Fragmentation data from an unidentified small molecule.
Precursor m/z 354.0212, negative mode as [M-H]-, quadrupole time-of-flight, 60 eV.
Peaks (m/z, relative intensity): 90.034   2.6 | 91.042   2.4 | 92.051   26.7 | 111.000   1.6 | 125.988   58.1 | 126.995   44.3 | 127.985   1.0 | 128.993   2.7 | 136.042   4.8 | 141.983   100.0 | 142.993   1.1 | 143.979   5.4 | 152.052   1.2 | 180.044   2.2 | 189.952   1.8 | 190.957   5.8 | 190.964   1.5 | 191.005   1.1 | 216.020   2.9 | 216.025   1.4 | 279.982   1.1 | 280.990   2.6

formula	C15H14ClNO5S
name	3-(5-chloro-2-ethoxybenzenesulfonamido)benzoic acid
smiles	CCOc1ccc(Cl)cc1S(=O)(=O)Nc1cccc(C(=O)O)c1
